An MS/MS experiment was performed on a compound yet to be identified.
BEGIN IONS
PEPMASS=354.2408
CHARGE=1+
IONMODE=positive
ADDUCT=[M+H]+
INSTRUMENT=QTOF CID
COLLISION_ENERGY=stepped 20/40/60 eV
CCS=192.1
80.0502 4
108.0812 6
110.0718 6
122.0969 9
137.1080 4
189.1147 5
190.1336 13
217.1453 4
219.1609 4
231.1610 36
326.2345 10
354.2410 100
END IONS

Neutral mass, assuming [M+H]+: 354.2408 - 1.0073 = 353.2335 Da.
The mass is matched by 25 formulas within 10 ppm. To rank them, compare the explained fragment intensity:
C16H28FN7O -1.2 ppm, 100%
C19H27N7 +2.1 ppm, 100%
C18H31N3O4 +5.9 ppm, 100%
C16H31N7S -7.5 ppm, 90%
Fragment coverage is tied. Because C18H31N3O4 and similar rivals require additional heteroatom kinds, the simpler C19H27N7 is chosen (+2.1 ppm; RDBE 10).
Interpreting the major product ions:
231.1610 C13H19N4+, loss of C6H9N3
219.1609 C12H19N4+, loss of C7H9N3
217.1453 C12H17N4+, loss of C7H11N3
190.1336 C11H16N3+, loss of C8H12N4
189.1147 C10H13N4+, loss of C9H15N3
122.0969 C8H12N+, loss of C11H16N6
110.0718 C5H8N3+, loss of C14H20N4
108.0812 C7H10N+, loss of C12H18N6
80.0502 C5H6N+, loss of C14H22N6
Substructure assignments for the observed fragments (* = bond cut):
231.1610 *CN1CC(c2nc(C3CC3)n[nH]2)C(C2CC2)C1
219.1609 *N1CC(c2nc(C3CC3)n[nH]2)C(C2CC2)C1
217.1453 *N1CC(c2nc(C3CC3)n[nH]2)C(C2CC2)C1
122.0969 *CN1CC(*)C(C2CC2)C1
Formula C19H27N7 - structure c1c(CN2CC(c3nc(C4CC4)n[nH]3)C(C3CC3)C2)nnn1C1CCC1.
